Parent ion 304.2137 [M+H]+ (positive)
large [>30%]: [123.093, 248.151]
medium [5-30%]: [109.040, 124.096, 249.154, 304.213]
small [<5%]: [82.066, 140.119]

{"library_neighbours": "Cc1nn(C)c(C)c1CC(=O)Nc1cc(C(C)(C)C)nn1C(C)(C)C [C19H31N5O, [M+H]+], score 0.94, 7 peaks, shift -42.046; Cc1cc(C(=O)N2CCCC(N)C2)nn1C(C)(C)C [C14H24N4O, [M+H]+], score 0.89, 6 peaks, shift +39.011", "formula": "C16H25N5O", "fragments": "248.151 C12H18N5O+, 123.093 C7H11N2+, 109.040 C5H5N2O+", "neutral_losses": "C4H8 (butene) to 248.151", "groups": "amide; pyrazole", "smiles": "Cc1n[nH]c(C)c1CCNC(=O)c1cc(C)n(C(C)(C)C)n1", "instrument": "Bruker timsTOF Pro 2", "collision_energy": "20/40/60 eV combined", "ccs": "179.2"}
